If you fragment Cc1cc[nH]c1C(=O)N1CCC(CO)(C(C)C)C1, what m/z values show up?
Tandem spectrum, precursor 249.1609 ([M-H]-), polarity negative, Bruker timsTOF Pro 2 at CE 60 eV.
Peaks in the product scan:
(78.0350 0.05) (80.0509 1.00) (105.0458 0.91) (117.0459 0.03) (123.0580 0.17)
Collision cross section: 160.3
